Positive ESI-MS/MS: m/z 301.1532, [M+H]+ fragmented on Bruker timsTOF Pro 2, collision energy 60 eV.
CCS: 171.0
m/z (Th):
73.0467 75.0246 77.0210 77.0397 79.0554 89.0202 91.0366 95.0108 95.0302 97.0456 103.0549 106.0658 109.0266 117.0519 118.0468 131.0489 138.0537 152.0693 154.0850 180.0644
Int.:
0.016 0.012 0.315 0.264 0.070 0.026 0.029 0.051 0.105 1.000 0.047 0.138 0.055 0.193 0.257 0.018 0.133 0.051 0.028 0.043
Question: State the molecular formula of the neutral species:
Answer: C15H19F3N2O
Question: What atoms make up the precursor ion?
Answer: C15H20F3N2O+
Question: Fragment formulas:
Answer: 180.0644 C7H9F3NO+; 152.0693 C6H9F3N+; 138.0537 C5H7F3N+; 118.0468 C5H6F2N+; 117.0519 C6H7F2+; 109.0266 C4H4F3+; 95.0108 C3H2F3+; 77.0210 C3H3F2+
Question: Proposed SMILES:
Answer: NC(CC(=O)N1CCC(C(F)(F)F)CC1)c1ccccc1
